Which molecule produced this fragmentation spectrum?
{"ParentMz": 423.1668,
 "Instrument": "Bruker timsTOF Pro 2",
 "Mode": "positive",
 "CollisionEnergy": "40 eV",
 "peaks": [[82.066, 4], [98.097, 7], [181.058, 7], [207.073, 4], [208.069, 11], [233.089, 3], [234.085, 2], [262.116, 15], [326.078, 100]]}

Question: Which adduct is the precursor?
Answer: [M+H]+
Question: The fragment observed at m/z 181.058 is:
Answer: C9H7F2N2+
Question: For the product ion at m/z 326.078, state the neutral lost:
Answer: C6H11N
Question: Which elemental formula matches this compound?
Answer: C20H24F2N4O2S
Question: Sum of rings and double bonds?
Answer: 10
Question: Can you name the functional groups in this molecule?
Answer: sulfonamide; benzene ring; piperidine; pyrrolidine; imidazole; aryl fluoride
Question: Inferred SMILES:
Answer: O=S(=O)(N1CCC(c2ncc(-c3ccc(F)c(F)c3)[nH]2)CC1)N1CC2CCC1C2
